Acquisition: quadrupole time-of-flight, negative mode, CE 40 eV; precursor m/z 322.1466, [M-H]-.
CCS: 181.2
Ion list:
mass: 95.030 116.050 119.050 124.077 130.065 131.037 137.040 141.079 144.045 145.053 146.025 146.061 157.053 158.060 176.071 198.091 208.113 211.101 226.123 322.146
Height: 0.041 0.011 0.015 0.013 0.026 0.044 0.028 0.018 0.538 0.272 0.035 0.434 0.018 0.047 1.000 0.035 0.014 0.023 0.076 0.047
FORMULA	C17H22FNO4
SMILES	COC(C)(C(=O)N1CCC(CC(=O)O)CC1)c1ccccc1F
